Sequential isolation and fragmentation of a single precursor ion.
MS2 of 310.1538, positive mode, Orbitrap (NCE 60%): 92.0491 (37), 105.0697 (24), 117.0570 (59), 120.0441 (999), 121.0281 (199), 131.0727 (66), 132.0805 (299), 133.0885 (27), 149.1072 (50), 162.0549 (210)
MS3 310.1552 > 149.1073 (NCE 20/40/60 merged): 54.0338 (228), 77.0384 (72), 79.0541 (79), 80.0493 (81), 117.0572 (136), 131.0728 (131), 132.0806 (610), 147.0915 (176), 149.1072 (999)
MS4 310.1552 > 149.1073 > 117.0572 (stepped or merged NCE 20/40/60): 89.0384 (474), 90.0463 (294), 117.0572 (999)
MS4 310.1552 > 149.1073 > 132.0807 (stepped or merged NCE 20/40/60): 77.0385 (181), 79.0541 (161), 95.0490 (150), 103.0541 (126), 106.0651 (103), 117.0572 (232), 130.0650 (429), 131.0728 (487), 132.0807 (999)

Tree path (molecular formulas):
C18H20N3O2+ -(C9H7NO2)-> C9H13N2+ -(CH6N)-> C8H7N+
C18H20N3O2+ -(C9H7NO2)-> C9H13N2+ -(H3N)-> C9H10N+
Q: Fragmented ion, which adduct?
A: [M+H]+
Q: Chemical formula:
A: C18H19N3O2
Q: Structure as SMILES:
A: CC(=O)Nc1ccc(C(=O)NCc2ccc(C3CC3)nc2)cc1
